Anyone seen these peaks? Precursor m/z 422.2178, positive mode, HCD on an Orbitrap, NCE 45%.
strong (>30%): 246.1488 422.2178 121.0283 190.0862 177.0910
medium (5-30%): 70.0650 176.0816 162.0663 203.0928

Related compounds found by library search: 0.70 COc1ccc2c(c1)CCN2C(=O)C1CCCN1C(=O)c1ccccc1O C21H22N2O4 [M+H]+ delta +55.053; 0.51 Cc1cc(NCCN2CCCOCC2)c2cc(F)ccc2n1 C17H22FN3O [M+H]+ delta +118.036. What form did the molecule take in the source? [M+H]+. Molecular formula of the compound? C23H27N5O3. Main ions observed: 246.1488 C15H20NO2+; 203.0928 C10H11N4O+; 190.0862 C11H12NO2+; 177.0910 C11H13O2+; 162.0663 C8H8N3O+; 121.0283 C7H5O2+; 70.0650 C4H8N+. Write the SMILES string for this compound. CCCCOc1ccc(C(=O)N2CCN(c3nc4ccncc4n(C)c3=O)CC2)cc1. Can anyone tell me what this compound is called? 2-[4-(4-BUTOXYBENZOYL)PIPERAZIN-1-YL]-4-METHYL-3H,4H-PYRIDO[3,4-B]PYRAZIN-3-ONE.
